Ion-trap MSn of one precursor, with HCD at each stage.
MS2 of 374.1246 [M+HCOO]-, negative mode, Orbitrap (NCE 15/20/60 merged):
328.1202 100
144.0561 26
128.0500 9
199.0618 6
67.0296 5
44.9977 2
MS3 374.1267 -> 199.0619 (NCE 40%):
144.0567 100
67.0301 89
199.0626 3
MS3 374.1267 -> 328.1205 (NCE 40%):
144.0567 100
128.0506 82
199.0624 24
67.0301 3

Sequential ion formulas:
C20H16N5O3- -(C10H9NO2)-> C10H7N4O-
C20H16N5O3- -(CH2O2)-> C19H14N5O-
So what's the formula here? C19H15N5O. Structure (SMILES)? O=C(NCc1ccnc(-n2ccnc2)c1)c1cncc2ccccc12.
